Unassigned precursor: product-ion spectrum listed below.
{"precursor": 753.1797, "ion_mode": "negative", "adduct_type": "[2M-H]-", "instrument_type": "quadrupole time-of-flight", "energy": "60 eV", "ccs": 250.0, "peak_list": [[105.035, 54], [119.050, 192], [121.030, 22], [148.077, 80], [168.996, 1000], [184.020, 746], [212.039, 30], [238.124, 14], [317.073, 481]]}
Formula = C18H19NO6S
Groups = carboxylic acid; methoxy; aniline nitrogen; sulfonamide; benzene ring
Smiles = OC(=O)Cc1ccc(OC)c(S(=O)(=O)N2CCOc3cc(C)ccc32)c1
Name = 2-{4-methoxy-3-[(7-methyl-3,4-dihydro-2H-1,4-benzoxazin-4-yl)sulfonyl]phenyl}acetic acid
